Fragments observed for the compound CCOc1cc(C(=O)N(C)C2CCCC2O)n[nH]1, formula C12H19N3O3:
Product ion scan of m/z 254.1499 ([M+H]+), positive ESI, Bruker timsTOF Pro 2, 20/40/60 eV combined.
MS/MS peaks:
low abundance, 0-5%: 116.1076 [C6H14NO+]	205.0976 [C11H13N2O2+]. less abundant, 5-30%: 170.0932 [C7H12N3O2+]	236.1399 [C12H18N3O2+]	254.1505 [C12H20N3O3+]. abundant, 30-100%: 98.0969 [C6H12N+]	111.0195 [C4H3N2O2+]	139.0507 [C6H7N2O2+].
CCS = 156.3
